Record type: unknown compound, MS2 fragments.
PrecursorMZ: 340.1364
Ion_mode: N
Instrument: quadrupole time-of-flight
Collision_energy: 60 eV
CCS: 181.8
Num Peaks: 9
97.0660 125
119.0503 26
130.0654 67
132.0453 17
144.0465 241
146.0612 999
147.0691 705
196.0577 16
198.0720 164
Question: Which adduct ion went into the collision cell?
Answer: [M-H]-
Question: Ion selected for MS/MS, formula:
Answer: C17H20F2NO4-
Question: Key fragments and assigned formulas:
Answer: 147.0691 C9H9NO-; 146.0612 C9H8NO-; 130.0654 C9H8N-; 97.0660 C6H9O-
Question: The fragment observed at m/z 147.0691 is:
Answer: C9H9NO-
Question: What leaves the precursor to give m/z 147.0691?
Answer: C8H11F2O3
Question: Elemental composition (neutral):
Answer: C17H21F2NO4
Question: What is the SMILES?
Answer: CC(C)(CC(=O)O)CC(=O)N1CCCc2cc(OC(F)F)ccc21
